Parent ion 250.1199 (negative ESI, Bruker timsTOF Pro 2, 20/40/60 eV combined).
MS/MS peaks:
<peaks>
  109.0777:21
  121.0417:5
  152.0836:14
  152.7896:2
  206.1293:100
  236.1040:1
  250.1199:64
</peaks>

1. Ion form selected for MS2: [M-H]-
2. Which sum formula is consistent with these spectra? C12H17N3O3
3. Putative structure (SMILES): c1(C)c(C(=O)N2CCC(C(=O)O)C2)c(C)nn1C
4. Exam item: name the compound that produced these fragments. 1-(1,3,5-trimethyl-1H-pyrazole-4-carbonyl)pyrrolidine-3-carboxylic acid
